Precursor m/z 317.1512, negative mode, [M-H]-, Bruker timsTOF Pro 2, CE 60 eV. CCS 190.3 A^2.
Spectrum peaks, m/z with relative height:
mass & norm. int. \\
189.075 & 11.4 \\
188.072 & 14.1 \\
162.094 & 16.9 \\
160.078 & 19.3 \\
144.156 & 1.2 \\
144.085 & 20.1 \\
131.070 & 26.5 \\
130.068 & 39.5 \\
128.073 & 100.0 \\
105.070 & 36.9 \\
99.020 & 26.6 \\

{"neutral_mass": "318.1580", "formula": "C17H22N2O4", "rdbe": "8", "groups": "carboxylic acid, amide, benzene ring, pyrrolidine", "smiles": "Cc1cc(C)cc(C(=O)NCC(=O)N2CC(C)C(C(=O)O)C2)c1", "name": "rac-(3R,4R)-1-{2-[(3,5-dimethylphenyl)formamido]acetyl}-4-methylpyrrolidine-3-carboxylic acid"}
